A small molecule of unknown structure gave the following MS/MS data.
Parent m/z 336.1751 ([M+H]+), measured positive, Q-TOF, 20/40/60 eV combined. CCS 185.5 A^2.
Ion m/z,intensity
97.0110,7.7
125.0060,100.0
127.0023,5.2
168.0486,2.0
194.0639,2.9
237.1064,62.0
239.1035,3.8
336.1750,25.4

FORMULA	C17H25N3O2S
SMILES	Cc1cscc1C(=O)N1CCN(C(C)C(=O)N2CCCC2)CC1
